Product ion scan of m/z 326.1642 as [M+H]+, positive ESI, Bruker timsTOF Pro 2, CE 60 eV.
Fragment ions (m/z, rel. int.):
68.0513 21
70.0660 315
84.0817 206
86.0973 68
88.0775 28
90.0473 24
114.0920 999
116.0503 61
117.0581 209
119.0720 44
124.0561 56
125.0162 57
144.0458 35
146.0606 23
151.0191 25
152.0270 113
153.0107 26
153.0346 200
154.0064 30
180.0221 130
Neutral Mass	325.1557
Precursor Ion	C16H25ClN3O2+
Fragments	180.0221 C9H7ClNO+, 117.0581 C8H7N+, 114.0920 C6H12NO+, 84.0817 C5H10N+, 70.0660 C4H8N+
Diagnostic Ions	125.0162 = chlorobenzyl
Formula	C16H24ClN3O2
Rdbe	6
Groups	amide; tertiary amine; aniline nitrogen; benzene ring; morpholine; aryl chloride
Smiles	CCN(C)C(=O)c1ccc(NCCN2CCOCC2)c(Cl)c1
